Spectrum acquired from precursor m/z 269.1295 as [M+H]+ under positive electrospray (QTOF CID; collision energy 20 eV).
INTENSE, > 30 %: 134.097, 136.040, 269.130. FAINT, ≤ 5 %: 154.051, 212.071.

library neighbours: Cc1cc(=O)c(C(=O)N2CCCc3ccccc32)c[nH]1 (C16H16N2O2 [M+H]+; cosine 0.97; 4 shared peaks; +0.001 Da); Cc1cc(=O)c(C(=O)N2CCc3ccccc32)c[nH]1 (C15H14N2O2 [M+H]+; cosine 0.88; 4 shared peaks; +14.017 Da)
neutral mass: 268.1212
candidate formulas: C11H19F3N2S (+0.4 ppm), C16H16N2O2 (+3.9 ppm), C11H17ClN6 (+7.1 ppm), C11H14F2N6 (-9.6 ppm); 20 CHNOPSFCl formulas within 10 ppm
formula: C16H16N2O2
smiles: O=c1cc(C)[nH]cc1C(=O)N1CC(C)c2ccccc21
